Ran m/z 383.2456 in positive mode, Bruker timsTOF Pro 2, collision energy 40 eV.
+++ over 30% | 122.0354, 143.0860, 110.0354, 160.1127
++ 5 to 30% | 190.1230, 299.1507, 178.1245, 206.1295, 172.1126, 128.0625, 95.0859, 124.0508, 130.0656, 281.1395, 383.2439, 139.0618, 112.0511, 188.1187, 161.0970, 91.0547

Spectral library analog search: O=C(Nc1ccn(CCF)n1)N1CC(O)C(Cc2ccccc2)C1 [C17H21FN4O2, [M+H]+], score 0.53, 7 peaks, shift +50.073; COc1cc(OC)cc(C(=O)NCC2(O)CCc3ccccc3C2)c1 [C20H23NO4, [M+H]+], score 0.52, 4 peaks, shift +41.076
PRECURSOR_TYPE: [M+H]+
Enter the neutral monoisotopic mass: 382.2369
Which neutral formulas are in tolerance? C21H35ClN2O2 (-1.0 ppm), C16H32F2N4O4 (-2.2 ppm), C22H30N4O2 (+3.8 ppm), C19H31F5N2 (-6.3 ppm); 42 CHNOPSFCl formulas within 10 ppm
Based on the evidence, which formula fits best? C22H30N4O2
Total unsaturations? 10
Proposed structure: CC(C)(C)C1CCNc2c(C(=O)NCC3(c4ccccc4)CC(O)C3)cnn21
